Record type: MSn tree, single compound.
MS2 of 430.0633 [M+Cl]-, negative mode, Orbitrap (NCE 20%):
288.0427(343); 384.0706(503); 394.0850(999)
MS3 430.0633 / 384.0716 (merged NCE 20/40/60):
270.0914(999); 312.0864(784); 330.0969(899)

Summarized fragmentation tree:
C20H17ClN3O4S-, minus NO2 gives C20H17ClN2O2S-
1. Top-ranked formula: C20H17N3O4S
2. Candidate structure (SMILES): Cn1c(COc2ccc(CC3SC(=O)NC3=O)cc2)nc2ccccc2c1=O
3. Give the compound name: Balaglitazone
